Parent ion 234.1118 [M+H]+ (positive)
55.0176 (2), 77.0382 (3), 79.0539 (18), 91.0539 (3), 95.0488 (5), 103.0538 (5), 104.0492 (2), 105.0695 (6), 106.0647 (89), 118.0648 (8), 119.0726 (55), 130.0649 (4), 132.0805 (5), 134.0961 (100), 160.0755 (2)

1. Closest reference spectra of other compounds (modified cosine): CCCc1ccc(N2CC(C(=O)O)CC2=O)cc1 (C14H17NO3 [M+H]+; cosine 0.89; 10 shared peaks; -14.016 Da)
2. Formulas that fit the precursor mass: C8H16ClN5O (+0.8 ppm), C7H16N5O2P (+1.6 ppm), C13H15NO3 (-2.9 ppm), C6H12FN7O2 (+3.7 ppm); 6 CHNOPSFCl formulas within 5 ppm
3. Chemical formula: C13H15NO3
4. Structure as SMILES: CCc1ccccc1N1CC(C(=O)O)CC1=O
5. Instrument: Orbitrap ID-X
6. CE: 60% (normalized)
